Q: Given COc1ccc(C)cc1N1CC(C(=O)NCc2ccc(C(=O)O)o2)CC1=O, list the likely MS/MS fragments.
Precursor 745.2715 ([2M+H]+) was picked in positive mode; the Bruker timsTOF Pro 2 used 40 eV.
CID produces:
+ up to 5%: m/z 329.1503 [C18H21N2O4+]
++ 5 to 30%: m/z 150.0923 [C9H12NO+],355.1289 [C19H19N2O5+]
+++ over 30%: m/z 373.1400 [C19H21N2O6+]
